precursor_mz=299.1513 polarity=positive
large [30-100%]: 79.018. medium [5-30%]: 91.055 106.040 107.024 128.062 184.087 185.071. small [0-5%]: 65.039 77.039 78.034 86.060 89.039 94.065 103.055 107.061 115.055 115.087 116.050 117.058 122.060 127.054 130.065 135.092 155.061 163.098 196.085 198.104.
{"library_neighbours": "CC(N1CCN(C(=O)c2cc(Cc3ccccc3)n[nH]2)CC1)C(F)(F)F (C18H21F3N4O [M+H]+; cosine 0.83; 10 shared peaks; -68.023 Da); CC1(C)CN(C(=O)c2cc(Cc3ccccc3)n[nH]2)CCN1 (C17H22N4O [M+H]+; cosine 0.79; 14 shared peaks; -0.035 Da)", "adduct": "[M+H]+", "formula": "C16H18N4O2", "groups": "amide; lactam; benzene ring; piperazine; pyrazole", "smiles": "CN1CCN(C(=O)c2cc(Cc3ccccc3)n[nH]2)CC1=O", "instrument": "Bruker timsTOF Pro 2", "collision_energy": "60 eV"}
